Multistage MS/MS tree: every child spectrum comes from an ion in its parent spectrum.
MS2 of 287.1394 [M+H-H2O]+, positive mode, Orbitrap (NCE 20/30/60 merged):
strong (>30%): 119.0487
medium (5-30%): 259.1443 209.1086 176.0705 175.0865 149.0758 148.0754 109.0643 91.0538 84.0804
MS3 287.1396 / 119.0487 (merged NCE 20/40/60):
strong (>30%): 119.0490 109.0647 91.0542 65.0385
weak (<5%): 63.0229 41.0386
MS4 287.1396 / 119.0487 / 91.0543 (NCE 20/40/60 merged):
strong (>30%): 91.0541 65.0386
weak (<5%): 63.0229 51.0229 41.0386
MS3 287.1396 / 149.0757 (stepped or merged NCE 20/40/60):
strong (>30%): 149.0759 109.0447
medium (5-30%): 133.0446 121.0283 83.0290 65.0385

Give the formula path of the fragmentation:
C16H19N2O3+, minus C8H12N2O2 gives C8H7O+, minus CO gives C7H7+
FORMULA	C16H20N2O4
SMILES	Cc1cccc(C(=O)NCC(=O)NCC2(C(=O)O)CCC2)c1
